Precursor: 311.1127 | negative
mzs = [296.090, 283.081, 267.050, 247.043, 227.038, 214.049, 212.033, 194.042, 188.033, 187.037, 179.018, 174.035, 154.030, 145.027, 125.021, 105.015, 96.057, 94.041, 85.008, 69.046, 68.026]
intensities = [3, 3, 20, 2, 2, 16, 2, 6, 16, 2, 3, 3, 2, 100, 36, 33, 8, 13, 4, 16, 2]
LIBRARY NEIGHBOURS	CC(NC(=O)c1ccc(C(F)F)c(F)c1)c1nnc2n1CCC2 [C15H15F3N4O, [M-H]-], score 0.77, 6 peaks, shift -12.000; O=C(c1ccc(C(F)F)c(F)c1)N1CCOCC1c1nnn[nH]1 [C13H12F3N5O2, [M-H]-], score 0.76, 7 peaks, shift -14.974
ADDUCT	[M-H]-
NEUTRAL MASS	312.1198
FORMULA	C14H15F3N4O
FRAGMENTS	267.050 C11H6F3N4O-, 188.033 C8H5F3NO-, 145.027 C7H4F3-, 125.021 C7H3F2-, 105.015 C7H2F-
SMILES	CCn1ncnc1C(C)NC(=O)c1ccc(F)c(C(F)F)c1
INSTRUMENT	Bruker timsTOF Pro 2
COLLISION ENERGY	40 eV
CCS	168.2
